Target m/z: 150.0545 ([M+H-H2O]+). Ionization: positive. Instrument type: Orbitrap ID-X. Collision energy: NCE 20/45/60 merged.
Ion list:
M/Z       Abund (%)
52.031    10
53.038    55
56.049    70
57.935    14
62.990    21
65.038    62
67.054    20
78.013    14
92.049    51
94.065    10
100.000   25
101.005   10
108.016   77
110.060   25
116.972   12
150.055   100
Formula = C8H9NO3
Groups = carboxylic acid; pyridine
Smiles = Cc1ccc(C(=O)O)c(=O)n1C
